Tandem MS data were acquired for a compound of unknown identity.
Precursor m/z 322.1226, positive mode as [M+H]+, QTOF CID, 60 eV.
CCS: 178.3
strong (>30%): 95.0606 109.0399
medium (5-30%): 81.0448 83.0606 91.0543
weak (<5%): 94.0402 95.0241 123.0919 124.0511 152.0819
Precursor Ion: C15H20N3O3S+
Formula: C15H19N3O3S
Smiles: Cc1ccc(S(=O)(=O)CC(C)NC(=O)c2ccnn2C)cc1
